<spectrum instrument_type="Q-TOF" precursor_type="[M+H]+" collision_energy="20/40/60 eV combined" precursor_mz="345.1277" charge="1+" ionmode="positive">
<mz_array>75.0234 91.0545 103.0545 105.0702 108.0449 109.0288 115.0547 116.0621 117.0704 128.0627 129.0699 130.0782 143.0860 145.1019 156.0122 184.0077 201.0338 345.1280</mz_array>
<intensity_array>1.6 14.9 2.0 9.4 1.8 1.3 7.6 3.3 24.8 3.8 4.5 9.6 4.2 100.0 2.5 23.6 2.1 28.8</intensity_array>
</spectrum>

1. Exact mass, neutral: 344.1195
2. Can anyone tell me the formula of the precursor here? C18H21N2O3S+
3. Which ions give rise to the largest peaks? 184.0077 C7H6NO3S+; 145.1019 C11H13+; 130.0782 C10H10+; 117.0704 C9H9+; 91.0545 C7H7+
4. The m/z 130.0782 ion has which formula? C10H10+
5. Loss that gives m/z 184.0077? C11H15N
6. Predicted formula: C18H20N2O3S
7. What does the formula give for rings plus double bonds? 10
8. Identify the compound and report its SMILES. NS(=O)(=O)c1cccc(C(=O)NCC2CCCc3ccccc32)c1
